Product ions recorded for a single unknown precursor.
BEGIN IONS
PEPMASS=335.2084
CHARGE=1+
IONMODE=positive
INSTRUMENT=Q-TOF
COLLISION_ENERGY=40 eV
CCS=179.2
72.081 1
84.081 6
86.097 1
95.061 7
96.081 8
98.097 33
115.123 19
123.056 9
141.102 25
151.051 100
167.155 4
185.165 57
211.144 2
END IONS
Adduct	[M+H]+
Formula	C17H26N4O3
Name	N-(1-methyl-2-oxo-1,2-dihydropyridin-3-yl)-3-[(2-methylpropanamido)methyl]piperidine-1-carboxamide
Smiles	CC(C)C(=O)NCC1CCCN(C(=O)Nc2cccn(C)c2=O)C1
